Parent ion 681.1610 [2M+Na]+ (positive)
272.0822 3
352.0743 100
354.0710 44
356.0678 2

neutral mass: 329.0852
formula: C15H20ClNO3S
fragments: 352.0743 C15H20ClNNaO3S+
instrument: Bruker timsTOF Pro 2
collision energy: 60 eV
ccs: 235.2
